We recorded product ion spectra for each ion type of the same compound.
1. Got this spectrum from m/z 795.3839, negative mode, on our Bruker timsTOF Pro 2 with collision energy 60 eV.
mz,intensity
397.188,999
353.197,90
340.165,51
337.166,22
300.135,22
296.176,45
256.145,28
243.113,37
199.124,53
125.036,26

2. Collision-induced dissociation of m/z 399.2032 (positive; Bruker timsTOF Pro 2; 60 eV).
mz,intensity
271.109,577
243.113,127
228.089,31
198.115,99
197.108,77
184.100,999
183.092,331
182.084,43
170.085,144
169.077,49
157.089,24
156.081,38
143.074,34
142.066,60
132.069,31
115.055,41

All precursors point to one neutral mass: 398.1956 from 795.3839 as [2M-H]-, 398.1959 from 399.2032 as [M+H]+.
formula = C21H26N4O4
fragments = from the [2M-H]- precursor, 397.188 C21H25N4O4-; 340.165 C19H22N3O3-; 296.176 C18H22N3O-; 243.113 C14H15N2O2-; 199.124 C13H15N2-
smiles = CNC(=O)C1CCCN1C(=O)c1ccc(-n2nc(C)c(CCC(=O)O)c2C)cc1
